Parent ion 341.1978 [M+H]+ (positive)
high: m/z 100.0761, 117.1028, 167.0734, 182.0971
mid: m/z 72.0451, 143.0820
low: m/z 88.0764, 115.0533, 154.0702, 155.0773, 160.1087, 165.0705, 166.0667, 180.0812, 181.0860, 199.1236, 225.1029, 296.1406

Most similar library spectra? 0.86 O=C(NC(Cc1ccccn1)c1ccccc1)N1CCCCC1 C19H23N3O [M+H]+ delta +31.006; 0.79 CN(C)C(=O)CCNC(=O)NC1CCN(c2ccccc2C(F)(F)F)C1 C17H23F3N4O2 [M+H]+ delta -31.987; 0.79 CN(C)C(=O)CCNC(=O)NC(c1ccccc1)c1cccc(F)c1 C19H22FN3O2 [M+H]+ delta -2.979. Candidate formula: C19H24N4O2. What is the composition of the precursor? C19H25N4O2+. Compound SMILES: CC(NC(=O)NCCC(=O)N(C)C)c1ccc(-c2cccnc2)cc1. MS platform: Bruker timsTOF Pro 2. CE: 20/40/60 eV combined. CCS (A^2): 188.3.
